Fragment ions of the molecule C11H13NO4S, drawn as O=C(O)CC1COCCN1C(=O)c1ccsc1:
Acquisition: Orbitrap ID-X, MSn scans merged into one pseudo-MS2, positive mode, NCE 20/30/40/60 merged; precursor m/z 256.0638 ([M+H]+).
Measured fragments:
-----
{73.0105, 4.6}
{82.9949, 17.3} C4H3S+
{86.0598, 18.5} C4H8NO+
{110.9898, 100.0} C5H3OS+
{128.0705, 4.4} C6H10NO2+
{196.0427, 13.6} C9H10NO2S+
{238.0534, 6.1} C11H12NO3S+
{256.0637, 3.6} C11H14NO4S+
-----
